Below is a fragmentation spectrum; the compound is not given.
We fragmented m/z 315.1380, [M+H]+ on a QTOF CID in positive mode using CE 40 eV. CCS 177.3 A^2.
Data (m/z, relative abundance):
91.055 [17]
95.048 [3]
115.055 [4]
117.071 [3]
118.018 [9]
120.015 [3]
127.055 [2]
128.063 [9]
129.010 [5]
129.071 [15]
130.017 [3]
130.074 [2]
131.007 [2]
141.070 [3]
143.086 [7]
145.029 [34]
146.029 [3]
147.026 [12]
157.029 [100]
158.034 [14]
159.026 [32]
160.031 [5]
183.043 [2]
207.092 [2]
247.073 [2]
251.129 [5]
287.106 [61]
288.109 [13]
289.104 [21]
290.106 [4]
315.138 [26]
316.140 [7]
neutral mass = 314.1298
precursor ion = C17H20ClN4+
formula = C17H19ClN4
smiles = Nc1ncnc(N2CC(c3ccccc3)C3(CCC3)C2)c1Cl
